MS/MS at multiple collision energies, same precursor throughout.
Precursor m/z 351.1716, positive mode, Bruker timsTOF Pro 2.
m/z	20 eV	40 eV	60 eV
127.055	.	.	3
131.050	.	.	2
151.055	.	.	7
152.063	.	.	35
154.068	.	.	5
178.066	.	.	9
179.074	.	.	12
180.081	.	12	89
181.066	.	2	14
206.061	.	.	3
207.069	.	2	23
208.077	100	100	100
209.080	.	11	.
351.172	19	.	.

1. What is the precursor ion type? [M+H]+
2. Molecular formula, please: C21H22N2O3
3. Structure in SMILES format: CCOC1CC(C(=O)NC(c2cccnc2)c2cc3ccccc3o2)C1
